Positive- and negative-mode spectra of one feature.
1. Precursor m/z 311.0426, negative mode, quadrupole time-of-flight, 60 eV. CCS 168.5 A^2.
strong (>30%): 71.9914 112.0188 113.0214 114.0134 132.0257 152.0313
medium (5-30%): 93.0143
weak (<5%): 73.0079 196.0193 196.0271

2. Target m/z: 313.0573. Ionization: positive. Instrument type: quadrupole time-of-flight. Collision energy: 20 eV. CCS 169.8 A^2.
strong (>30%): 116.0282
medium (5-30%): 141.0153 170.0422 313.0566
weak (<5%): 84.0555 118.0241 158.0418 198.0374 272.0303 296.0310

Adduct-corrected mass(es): 312.0499 from 311.0426 as [M-H]-, 312.0500 from 313.0573 as [M+H]+.
Best-fit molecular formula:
C12H10F2N4O2S
Major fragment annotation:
from the [M-H]- precursor, 152.0313 C8H4F2N-, 132.0257 C8H3FN-, 114.0134 C3H4N3S-, 113.0214 C6H3F2-, 93.0143 C6H2F-
Elucidated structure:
c1(F)cc(F)cc(C(=O)NCC(=O)Nc2nc(C)ns2)c1
Annotated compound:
2-[(3,5-difluorophenyl)formamido]-N-(3-methyl-1,2,4-thiadiazol-5-yl)acetamide
